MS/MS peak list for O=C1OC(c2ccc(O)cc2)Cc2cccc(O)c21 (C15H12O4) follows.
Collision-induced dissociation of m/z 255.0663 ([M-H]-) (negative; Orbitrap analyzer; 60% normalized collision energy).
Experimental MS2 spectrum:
HIGH (>30%) at m/z 143.0494 169.0649 209.0597 211.0753.
MID (5-30%) at m/z 93.0338 167.0493 193.0648 208.0519.
